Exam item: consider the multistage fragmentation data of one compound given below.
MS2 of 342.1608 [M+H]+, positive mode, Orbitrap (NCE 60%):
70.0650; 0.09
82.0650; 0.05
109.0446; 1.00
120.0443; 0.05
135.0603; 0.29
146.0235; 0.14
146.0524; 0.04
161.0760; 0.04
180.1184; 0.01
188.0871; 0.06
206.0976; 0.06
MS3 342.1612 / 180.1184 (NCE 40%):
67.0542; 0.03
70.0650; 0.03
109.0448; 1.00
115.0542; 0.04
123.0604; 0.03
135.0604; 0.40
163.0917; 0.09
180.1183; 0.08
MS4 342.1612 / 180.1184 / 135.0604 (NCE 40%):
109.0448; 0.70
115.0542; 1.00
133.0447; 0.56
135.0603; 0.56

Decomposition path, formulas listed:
C19H21FN3O2+, minus C8H6N2O2 gives C11H15FN+, minus C2H7N gives C9H8F+
- Composition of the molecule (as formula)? C19H20FN3O2
- Suggested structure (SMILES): NC(=O)c1ccc(NC(=O)N2CCCC2Cc2ccc(F)cc2)cc1
